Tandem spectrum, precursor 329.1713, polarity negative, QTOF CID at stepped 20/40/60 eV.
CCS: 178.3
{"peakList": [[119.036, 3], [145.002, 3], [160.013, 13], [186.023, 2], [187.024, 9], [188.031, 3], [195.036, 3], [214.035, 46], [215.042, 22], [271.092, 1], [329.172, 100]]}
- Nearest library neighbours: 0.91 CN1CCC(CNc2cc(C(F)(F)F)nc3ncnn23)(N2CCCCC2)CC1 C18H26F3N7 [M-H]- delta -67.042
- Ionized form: [M-H]-
- Candidate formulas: C14H21F3N6 (+1.8 ppm), C13H26ClF3N4 (-3.7 ppm), C14H29F2O4P (+4.3 ppm), C13H25F3N2O4 (+5.9 ppm); 37 CHNOPSFCl formulas within 10 ppm
- Predicted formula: C14H21F3N6
- Ion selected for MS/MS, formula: C14H20F3N6-
- What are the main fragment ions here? 214.035 C7H3F3N5-, 187.024 C6H2F3N4-
- Candidate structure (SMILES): CC(C)N(CCNc1cc(C(F)(F)F)nc2ncnn12)C(C)C
